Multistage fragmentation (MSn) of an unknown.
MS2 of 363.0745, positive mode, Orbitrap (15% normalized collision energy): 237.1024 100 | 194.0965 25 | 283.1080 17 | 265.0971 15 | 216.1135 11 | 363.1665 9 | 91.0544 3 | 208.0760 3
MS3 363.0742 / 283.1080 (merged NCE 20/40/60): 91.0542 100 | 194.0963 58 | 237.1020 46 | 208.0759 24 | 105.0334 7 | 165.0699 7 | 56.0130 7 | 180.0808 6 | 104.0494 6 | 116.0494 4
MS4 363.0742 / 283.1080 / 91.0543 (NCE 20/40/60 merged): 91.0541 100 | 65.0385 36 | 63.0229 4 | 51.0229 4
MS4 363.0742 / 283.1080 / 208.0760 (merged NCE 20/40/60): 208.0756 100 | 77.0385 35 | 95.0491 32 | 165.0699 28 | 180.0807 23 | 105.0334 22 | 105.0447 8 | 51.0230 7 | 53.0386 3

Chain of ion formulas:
C16H16N2O6P+, minus HO3P gives C16H15N2O3+, minus C9H8N2O3 gives C7H7+
C16H16N2O6P+, minus HO3P gives C16H15N2O3+, minus C2H5NO2 gives C14H10NO+
adduct: [M+H]+
formula: C16H15N2O6P
class: Benzenoids > Benzene and substituted derivatives > Diphenylmethanes
smiles: O=C1NC(c2ccccc2)(c2ccccc2)C(=O)N1COP(=O)(O)O
name: Fosphenytoin
